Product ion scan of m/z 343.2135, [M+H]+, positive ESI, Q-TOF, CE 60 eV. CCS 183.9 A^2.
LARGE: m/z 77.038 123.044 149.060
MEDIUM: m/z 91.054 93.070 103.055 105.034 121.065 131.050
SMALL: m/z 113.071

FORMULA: C19H26N4O2
GROUPS: tertiary amine; benzene ring; piperidine
SMILES: C1CCN(Cc2ccc3c(c2)OCCO3)CC1Cn1nc(C)nc1C
